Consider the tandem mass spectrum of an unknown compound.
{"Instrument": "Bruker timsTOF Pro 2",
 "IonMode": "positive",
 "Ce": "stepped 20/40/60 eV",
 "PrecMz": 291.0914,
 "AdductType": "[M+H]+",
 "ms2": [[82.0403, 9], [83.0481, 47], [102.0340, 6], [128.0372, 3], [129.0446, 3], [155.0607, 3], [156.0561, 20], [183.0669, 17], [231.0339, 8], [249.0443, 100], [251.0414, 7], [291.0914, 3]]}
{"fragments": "249.0443 C10H9N4O2S+; 231.0339 C10H7N4OS+; 82.0403 C3H4N3+", "neutral_losses": "C3H6 (propene) to 249.0443", "formula": "C13H14N4O2S", "rdbe": "9", "smiles": "CC(C)n1nccc1NS(=O)(=O)c1ccc(C#N)cc1", "name": "4-cyano-N-[1-(propan-2-yl)-1H-pyrazol-5-yl]benzene-1-sulfonamide"}
